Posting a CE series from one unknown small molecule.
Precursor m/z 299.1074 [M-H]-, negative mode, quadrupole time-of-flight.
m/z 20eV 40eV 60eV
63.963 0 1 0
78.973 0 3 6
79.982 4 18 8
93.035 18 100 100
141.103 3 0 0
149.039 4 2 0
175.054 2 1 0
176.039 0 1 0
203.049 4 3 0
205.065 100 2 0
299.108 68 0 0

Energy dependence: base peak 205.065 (C7H13N2O3S-) at low CE -> 93.035 (C6H5O-) at high CE.
Molecular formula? C13H20N2O4S. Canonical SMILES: NS(=O)(=O)C1CCN(CC(O)COc2ccccc2)C1.
